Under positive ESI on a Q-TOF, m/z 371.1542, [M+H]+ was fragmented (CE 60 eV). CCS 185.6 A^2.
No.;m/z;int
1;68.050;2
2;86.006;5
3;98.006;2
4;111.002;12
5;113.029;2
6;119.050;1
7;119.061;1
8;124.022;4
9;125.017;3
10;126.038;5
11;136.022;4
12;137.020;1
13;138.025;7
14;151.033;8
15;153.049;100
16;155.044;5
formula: C19H22N4O2S
smiles: O=C(NC1CC1)c1cccc(CNC(=O)C2CCCN2c2nccs2)c1
